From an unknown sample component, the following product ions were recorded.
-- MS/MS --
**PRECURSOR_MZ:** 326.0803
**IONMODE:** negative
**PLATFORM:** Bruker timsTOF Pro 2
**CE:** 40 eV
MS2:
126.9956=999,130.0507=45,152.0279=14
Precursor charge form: [M-H]-. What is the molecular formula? C15H18ClNO5. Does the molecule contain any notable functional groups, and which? carboxylic acid, amide, benzene ring, morpholine, aryl chloride. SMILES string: CCC(Oc1ccccc1Cl)C(=O)N1CCOC(C(=O)O)C1.
